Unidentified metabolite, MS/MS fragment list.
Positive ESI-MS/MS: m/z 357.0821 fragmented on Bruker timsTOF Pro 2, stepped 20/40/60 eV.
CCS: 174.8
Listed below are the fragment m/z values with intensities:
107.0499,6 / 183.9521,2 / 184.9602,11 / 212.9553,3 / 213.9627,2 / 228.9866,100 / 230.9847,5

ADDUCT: [M+H]+
FRAGMENTS: 228.9866 C9H10BrO2+; 212.9553 C8H6BrO2+; 184.9602 C7H6BrO+; 107.0499 C7H7O+
FORMULA: C15H21BrN2O3
RDBE: 6
SMILES: COc1cc(Br)c(CNC2CCCCNC2=O)cc1OC
